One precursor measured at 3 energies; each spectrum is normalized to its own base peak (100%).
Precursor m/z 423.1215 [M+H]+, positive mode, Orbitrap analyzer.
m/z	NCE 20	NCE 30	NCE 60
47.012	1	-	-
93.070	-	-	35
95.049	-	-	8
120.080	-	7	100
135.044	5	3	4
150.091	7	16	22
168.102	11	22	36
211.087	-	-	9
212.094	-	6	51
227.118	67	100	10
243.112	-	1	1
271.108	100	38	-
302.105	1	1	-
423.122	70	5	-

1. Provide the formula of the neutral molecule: C22H19ClN4O3
2. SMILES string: c1ccc(-c2nc(-c3ccccc3Cl)no2)c(=O)n1Cc1ncc(C)c(OC)c1C
